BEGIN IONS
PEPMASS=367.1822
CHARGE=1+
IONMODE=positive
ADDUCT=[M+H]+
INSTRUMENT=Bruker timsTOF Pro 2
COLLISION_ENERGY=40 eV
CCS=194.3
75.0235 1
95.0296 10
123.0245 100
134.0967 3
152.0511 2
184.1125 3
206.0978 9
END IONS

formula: C22H23FN2O2
smiles: O=C(Nc1ccc2c(c1)CCC2)C1CCN(C(=O)c2ccc(F)cc2)CC1
